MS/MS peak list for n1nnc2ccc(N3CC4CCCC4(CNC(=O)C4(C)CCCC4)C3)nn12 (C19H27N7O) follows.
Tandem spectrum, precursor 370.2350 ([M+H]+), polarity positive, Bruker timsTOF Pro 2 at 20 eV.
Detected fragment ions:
Dominant (over 30%): 370.2359, 314.2234. Intermediate (5 to 30%): 187.1241, 83.0869, 249.1972. Minor (up to 5%): 287.2130, 220.1703, 175.1238.
CCS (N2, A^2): 192.3
